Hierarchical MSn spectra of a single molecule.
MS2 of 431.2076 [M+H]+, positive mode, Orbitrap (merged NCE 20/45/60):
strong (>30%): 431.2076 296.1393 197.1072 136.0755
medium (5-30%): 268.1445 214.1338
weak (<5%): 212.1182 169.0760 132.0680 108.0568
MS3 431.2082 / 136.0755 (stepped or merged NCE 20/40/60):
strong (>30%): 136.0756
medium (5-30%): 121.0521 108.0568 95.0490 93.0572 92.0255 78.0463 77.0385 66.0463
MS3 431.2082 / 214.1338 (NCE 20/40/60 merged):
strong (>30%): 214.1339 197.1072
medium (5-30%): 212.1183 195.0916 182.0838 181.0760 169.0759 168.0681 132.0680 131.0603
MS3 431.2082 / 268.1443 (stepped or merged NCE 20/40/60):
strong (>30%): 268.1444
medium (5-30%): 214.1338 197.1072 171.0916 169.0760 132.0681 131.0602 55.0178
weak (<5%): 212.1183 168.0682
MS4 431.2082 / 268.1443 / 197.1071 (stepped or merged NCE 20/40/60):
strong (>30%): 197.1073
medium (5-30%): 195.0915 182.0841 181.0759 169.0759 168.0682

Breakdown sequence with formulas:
C25H27N4O3+, minus C17H17N3O2 gives C8H10NO+
C25H27N4O3+, minus C12H11NO3 gives C13H16N3+
C25H27N4O3+, minus C9H9NO2 gives C16H18N3O+, minus C3H5NO gives C13H13N2+
Formula	C25H26N4O3
Smiles	COc1cccc(N2CC(C(=O)N3CCC(c4ccc5cccnc5n4)CC3)CC2=O)c1
